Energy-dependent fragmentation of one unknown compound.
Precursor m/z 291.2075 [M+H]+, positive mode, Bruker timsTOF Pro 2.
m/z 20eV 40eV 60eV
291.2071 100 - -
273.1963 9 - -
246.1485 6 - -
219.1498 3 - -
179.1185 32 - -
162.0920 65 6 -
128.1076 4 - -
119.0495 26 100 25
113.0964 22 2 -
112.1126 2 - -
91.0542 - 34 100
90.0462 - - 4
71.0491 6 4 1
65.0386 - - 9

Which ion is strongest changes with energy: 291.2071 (C17H27N2O2+) at the low end, 91.0542 (C7H7+) at the high end.
fragments: 179.1185 C10H15N2O+; 162.0920 C10H12NO+; 119.0495 C8H7O+; 113.0964 C7H13O+; 91.0542 C7H7+
formula: C17H26N2O2
smiles: CCC(NCc1cccc(C(=O)N(C)C)c1)C1CCCO1
name: N,N-dimethyl-3-({[1-(oxolan-2-yl)propyl]amino}methyl)benzamide
